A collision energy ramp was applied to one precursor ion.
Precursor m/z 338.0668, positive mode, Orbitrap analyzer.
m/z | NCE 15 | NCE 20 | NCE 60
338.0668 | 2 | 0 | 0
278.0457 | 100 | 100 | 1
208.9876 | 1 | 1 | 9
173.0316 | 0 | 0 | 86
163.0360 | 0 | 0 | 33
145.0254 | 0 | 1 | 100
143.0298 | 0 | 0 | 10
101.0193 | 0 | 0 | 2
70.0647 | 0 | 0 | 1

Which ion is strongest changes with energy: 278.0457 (C11H11F3NO2S+) at the low end, 145.0254 (C7H4F3+) at the high end.
adduct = [M+H]+
fragments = 278.0457 C11H11F3NO2S+; 145.0254 C7H4F3+
formula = C13H14F3NO4S
smiles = O=C(O)CC1CCCN1S(=O)(=O)c1cccc(C(F)(F)F)c1
